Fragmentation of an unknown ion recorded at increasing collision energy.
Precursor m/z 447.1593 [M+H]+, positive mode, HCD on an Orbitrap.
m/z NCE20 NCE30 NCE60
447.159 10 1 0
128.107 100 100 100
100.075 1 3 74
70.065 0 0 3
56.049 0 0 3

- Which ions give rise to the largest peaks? 128.107 C7H14NO+; 100.075 C5H10NO+
- Give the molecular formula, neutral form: C22H24ClFN4O3
- Chemotaxonomic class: Diazanaphthalenes / Benzodiazines
- What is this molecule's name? Gefitinib
- Give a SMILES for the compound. COc1cc2ncnc(Nc3ccc(F)c(Cl)c3)c2cc1OCCCN1CCOCC1
